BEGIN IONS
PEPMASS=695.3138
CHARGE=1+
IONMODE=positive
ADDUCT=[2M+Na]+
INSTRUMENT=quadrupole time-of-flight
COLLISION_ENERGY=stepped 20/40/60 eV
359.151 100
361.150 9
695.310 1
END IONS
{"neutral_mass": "336.1620", "formula": "C16H24N4O2S"}
